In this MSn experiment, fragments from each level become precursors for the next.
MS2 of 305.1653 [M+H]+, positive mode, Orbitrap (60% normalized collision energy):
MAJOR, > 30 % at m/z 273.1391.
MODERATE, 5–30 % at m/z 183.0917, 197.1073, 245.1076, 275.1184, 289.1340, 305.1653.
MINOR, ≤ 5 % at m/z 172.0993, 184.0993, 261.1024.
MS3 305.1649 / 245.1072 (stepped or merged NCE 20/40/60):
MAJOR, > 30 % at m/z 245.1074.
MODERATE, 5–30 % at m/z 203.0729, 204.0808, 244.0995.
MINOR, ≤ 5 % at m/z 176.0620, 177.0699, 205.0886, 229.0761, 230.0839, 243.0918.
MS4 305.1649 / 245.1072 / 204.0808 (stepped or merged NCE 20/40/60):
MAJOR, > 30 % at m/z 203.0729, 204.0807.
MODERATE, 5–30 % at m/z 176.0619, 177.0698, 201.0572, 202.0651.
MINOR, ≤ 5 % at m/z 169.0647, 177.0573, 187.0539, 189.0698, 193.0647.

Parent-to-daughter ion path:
C20H21N2O+, minus C3H8O gives C17H13N2+, minus C2H3N gives C15H10N+
{"formula": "C20H20N2O", "name": "N-(2-methoxyphenyl)-1,2,3,4-tetrahydroacridin-9-amine", "smiles": "COc1ccccc1Nc1c2c(nc3ccccc13)CCCC2"}
